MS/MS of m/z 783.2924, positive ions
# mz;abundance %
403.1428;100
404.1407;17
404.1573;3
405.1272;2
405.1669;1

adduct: [2M+Na]+
neutral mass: 380.1518
formula: C17H24N4O4S
instrument: Bruker timsTOF Pro 2
collision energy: 20 eV
ccs: 275.0
